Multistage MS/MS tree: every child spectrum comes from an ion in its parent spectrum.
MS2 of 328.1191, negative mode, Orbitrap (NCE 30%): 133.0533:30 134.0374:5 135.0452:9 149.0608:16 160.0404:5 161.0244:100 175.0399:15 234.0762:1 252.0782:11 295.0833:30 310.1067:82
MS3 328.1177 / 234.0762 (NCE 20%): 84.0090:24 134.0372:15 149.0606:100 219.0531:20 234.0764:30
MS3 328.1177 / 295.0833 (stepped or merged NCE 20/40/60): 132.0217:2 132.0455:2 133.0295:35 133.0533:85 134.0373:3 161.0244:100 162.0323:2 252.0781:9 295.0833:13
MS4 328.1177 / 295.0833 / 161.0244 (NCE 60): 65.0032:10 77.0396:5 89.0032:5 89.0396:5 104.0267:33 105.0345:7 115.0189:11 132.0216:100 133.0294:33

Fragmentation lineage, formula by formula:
C18H18NO5-, minus C6H6O gives C12H12NO4-
C18H18NO5-, minus CH5O gives C17H13NO4-, minus C8H8NO gives C9H5O3-
Adduct: [M-H]-
Formula: C18H19NO5
Class: Phenylpropanoids and polyketides > Cinnamic acids and derivatives > Hydroxycinnamic acids and derivatives
Name: N-trans-Feruloyloctopamine
Smiles: c1cc(O)ccc1C(O)CNC(=O)C=Cc1ccc(O)c(OC)c1
Reported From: Solanum melongena, Caroxylon tetrandrum, Solanum tuberosum, among others
